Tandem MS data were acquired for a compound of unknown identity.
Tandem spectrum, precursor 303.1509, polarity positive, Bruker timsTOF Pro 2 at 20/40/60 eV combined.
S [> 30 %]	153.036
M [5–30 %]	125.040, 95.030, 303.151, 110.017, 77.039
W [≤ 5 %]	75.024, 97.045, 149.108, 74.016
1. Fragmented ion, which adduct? [M+H]+
2. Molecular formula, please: C17H19FN2O2
3. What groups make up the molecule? amide, methoxy, aniline nitrogen, benzene ring, aryl fluoride
4. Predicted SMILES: N(C)(C(=O)c1ccc(F)c(OC)c1)c1ccccc1N(C)C
